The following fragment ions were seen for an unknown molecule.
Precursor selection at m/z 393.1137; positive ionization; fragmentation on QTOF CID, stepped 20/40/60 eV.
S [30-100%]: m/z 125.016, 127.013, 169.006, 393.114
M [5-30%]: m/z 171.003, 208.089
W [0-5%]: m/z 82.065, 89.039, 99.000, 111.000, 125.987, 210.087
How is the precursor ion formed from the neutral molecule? [M+H]+. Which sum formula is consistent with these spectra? C20H22Cl2N2O2. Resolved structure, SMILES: COc1ccc(Cl)cc1C(=O)NC1CCN(Cc2ccc(Cl)cc2)CC1.
